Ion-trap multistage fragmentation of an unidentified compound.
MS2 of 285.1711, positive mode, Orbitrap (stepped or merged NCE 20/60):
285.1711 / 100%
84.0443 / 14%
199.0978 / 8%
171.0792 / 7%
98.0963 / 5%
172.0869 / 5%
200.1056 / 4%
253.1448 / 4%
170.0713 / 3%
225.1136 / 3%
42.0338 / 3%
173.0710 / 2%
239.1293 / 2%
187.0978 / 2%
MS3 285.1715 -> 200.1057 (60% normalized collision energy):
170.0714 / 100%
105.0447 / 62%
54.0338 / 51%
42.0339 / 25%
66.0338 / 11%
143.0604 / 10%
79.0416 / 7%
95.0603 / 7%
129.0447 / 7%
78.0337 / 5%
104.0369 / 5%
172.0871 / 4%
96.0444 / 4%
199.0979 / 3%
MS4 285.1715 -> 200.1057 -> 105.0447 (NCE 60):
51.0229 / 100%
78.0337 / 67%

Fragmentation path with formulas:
C16H21N4O+ -(C5H9O)-> C11H12N4+ -(C5H7N2)-> C6H5N2+
1. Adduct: [M+H]+
2. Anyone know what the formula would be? C16H20N4O
3. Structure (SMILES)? Cc1cc(N2CCC(CO)CC2)nc(-c2cccnc2)n1
